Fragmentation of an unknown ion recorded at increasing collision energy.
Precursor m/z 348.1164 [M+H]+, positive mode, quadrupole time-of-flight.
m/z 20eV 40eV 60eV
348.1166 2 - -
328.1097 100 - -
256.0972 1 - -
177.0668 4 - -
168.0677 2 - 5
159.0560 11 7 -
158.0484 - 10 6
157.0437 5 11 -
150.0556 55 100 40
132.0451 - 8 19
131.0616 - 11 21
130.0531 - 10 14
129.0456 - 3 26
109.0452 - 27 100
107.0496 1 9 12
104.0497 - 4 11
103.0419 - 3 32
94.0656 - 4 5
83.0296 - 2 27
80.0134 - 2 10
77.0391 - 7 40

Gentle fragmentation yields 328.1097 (C17H15FN3O3+) as the main ion, while stronger fragmentation makes 109.0452 (C7H6F+) the main ion.
{"fragments": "328.1097 C17H15FN3O3+; 130.0531 C8H6N2+; 109.0452 C7H6F+; 107.0496 C7H7O+; 104.0497 C7H6N+; 103.0419 C7H5N+; 80.0134 C4H2NO+; 77.0391 C6H5+", "formula": "C17H15F2N3O3", "smiles": "FC(F)Oc1ccccc1Cc1noc(-c2noc3c2CCCC3)n1"}
